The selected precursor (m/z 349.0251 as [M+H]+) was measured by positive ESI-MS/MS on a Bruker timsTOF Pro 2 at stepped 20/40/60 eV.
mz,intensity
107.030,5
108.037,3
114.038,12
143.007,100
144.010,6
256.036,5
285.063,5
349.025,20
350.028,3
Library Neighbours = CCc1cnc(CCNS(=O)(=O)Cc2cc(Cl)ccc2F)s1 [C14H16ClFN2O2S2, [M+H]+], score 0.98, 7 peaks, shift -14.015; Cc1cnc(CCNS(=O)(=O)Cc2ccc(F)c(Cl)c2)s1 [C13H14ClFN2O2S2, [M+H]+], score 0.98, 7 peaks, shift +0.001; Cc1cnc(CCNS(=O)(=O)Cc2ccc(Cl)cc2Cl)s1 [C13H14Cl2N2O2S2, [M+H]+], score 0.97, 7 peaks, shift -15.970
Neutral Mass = 348.0169
Formula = C13H14ClFN2O2S2
Smiles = Cc1cnc(CCNS(=O)(=O)Cc2cc(Cl)ccc2F)s1
